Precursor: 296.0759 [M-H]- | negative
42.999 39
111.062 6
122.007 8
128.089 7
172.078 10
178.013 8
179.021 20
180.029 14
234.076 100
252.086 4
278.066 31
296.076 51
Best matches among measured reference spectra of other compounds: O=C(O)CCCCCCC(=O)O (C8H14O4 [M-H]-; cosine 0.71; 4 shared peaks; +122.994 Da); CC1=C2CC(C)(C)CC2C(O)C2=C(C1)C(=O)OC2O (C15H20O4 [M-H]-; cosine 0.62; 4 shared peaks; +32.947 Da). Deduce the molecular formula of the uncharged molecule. C12H16BNO5S. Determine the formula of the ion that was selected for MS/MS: C12H15BNO5S-. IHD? 6. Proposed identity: Vaborbactam. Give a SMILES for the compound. O=C(O)CC1CCC(NC(=O)Cc2cccs2)B(O)O1. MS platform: Orbitrap ID-X, MSn scans merged into one pseudo-MS2. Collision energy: NCE 20/30/40/60 merged.
